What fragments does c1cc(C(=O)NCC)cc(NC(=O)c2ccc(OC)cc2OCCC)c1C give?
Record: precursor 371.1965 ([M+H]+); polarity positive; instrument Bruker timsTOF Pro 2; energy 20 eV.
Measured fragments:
strong (>30%): 193.086 [C11H13O3+] 326.139 [C19H20NO4+] 371.198 [C21H27N2O4+]
medium (5-30%): 151.040 [C8H7O3+] 284.093 [C16H14NO4+] 329.151 [C18H21N2O4+]
weak (<5%): 165.092 [C10H13O2+] 179.119 [C10H15N2O+]
CCS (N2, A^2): 196.3
